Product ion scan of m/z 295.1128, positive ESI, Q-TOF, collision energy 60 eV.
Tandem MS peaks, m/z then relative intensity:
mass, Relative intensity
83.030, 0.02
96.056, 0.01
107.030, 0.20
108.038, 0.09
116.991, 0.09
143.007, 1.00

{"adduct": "[M+H]+", "formula": "C14H16ClFN4", "smiles": "Fc1cc(Cl)ccc1CN1CCC(c2nnc[nH]2)CC1"}
